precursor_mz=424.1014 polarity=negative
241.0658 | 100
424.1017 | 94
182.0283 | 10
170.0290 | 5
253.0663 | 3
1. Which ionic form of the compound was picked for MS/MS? [M-H]-
2. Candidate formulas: C18H23N3O5S2 (+1.8 ppm), C16H28NO6PS2 (-2.1 ppm), C16H20ClF4N5S (+5.3 ppm), C14H22ClF5N3O2P (+6.7 ppm); 220 CHNOPSFCl formulas within 10 ppm
3. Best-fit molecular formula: C18H23N3O5S2
4. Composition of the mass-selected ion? C18H22N3O5S2-
5. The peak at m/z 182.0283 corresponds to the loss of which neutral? C10H14N2O3S
6. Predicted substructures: amide, sulfonamide, benzene ring
7. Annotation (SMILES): C(CNS(=O)(=O)c1ccc(C)cc1)C(=O)NCCc1ccc(S(N)(=O)=O)cc1
8. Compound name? 3-(4-methylbenzenesulfonamido)-N-[2-(4-sulfamoylphenyl)ethyl]propanamide
9. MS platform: Bruker timsTOF Pro 2
10. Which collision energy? 20 eV
11. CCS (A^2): 193.7
